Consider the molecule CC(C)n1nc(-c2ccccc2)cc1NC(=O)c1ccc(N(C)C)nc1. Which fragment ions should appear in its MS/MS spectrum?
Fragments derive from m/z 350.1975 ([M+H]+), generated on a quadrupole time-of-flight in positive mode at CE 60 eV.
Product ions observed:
78.034 5 C5H4N+
79.042 12 C5H5N+
80.049 11 C5H6N+
92.050 5 C6H6N+
93.057 9 C6H7N+
94.065 59 C6H8N+
104.049 4 C7H6N+
106.053 10 C6H6N2+
108.068 8 C6H8N2+
121.076 16 C7H9N2+
123.092 13 C7H11N2+
149.071 100 C8H9N2O+
Ion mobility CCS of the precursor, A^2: 196.3
